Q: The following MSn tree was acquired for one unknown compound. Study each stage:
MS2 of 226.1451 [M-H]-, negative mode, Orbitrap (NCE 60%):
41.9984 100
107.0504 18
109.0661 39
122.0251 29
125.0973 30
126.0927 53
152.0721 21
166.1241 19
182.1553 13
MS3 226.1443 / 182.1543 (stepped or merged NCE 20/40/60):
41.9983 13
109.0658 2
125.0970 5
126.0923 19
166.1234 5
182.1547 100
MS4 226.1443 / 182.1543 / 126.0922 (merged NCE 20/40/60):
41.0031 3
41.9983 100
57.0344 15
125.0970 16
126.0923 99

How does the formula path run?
C12H20NO3-, minus CO2 gives C11H20NO-, minus C4H8 gives C7H12NO-
Q: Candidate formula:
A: C12H21NO3
Q: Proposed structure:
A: CC(C)(C)NC(=O)CC1(C(=O)O)CCCC1
Q: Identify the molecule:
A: 1-[(tert-butylcarbamoyl)methyl]cyclopentane-1-carboxylic acid
